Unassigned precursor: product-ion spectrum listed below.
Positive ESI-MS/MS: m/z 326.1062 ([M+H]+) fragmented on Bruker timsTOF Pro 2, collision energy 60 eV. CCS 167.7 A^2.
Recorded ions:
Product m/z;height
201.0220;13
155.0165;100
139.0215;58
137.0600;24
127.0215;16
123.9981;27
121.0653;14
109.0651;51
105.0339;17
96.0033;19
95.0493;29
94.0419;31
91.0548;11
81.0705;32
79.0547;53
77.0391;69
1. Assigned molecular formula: C15H19NO5S
2. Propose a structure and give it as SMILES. COc1ccc(S(=O)(=O)N2CC=C(C)CC2)c(CC(=O)O)c1
3. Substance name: 2-{5-methoxy-2-[(4-methyl-1,2,3,6-tetrahydropyridin-1-yl)sulfonyl]phenyl}acetic acid
